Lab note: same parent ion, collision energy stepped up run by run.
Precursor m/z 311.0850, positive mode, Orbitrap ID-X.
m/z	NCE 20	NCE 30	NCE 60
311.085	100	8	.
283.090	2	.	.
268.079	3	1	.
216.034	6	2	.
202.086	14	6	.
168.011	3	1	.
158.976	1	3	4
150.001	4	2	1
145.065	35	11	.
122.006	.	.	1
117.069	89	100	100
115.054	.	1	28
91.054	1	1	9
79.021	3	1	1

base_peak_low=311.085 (C17H15N2O2S+); base_peak_high=117.069 (C9H9+)
{"adduct": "[M+H]+", "fragments": "145.065 C10H9O+; 117.069 C9H9+; 115.054 C9H7+", "formula": "C17H14N2O2S", "name": "1-PHENYL-N-[3-(THIOPHEN-3-YL)-1,2-OXAZOL-5-YL]CYCLOPROPANE-1-CARBOXAMIDE", "smiles": "O=C(Nc1cc(-c2ccsc2)no1)C1(c2ccccc2)CC1"}
